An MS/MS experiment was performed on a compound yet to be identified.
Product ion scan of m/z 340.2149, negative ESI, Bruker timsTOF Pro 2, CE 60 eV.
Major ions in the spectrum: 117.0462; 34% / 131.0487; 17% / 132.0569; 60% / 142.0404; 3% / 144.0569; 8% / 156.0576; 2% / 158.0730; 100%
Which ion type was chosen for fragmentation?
[M-H]-
Molecular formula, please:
C19H27N5O
Write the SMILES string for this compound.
C1CN(c2nc3ccccc3[nH]2)CCCN1C(=O)C1(N(C)C)CCC1
